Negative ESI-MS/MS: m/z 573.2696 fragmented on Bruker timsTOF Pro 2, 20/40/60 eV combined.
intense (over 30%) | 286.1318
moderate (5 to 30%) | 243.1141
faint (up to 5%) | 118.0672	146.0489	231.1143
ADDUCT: [2M-H]-
FORMULA: C14H17N5O2
FRAGMENTS: 286.1318 C14H16N5O2-
GROUPS: amide, benzene ring
SMILES: CC1CCC(C(=O)Nc2cccc(Cc3nn[nH]n3)c2)O1
NAME: rac-(2R,5R)-5-methyl-N-{3-[(2H-1,2,3,4-tetrazol-5-yl)methyl]phenyl}oxolane-2-carboxamide
